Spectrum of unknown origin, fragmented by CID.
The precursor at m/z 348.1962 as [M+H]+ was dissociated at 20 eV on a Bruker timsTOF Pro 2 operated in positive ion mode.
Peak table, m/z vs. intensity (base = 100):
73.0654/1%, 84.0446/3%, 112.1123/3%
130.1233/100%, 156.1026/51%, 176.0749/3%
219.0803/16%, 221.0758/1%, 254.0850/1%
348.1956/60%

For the [M+H]+ case the neutral comes to 348.1962 - 1.0073 = 347.1889 Da.
Candidate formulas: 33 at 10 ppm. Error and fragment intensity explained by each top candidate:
C23H25NO2 +1.1 ppm, 88%
C13H23F2N7O2 +2.3 ppm, 90%
C15H29N3O4S +3.0 ppm, 99%
C20H29NO2S -8.6 ppm, 90%
Fragments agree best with C15H29N3O4S, which has 3 rings plus double bonds and a +3.0 ppm error.
Interpreting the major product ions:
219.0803 C8H15N2O3S+, loss of C7H15NO
176.0749 C7H14NO2S+, loss of C8H16N2O2
156.1026 C8H14NO2+, loss of C7H16N2O2S
130.1233 C7H16NO+, loss of C8H14N2O3S
112.1123 C7H14N+, loss of C8H16N2O4S
Fragmentation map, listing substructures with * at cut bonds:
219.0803 *C(=O)NCC1CCN(S(C)(=O)=O)CC1
176.0749 *CC1CCN(S(C)(=O)=O)CC1
156.1026 *C(=O)N1CC(C)OC(CC)C1
130.1233 *N1CC(C)OC(CC)C1
These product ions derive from CCC1CN(C(=O)NCC2CCN(S(C)(=O)=O)CC2)CC(C)O1, molecular formula C15H29N3O4S.
